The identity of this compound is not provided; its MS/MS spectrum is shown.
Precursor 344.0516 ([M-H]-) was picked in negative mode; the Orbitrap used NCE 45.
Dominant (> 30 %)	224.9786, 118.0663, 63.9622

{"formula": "C18H16ClNO2S", "smiles": "CC(NS(=O)(=O)c1ccc(Cl)c2ccccc12)c1ccccc1", "name": "4-chloro-N-(1-phenylethyl)-1-naphthalenesulfonamide"}
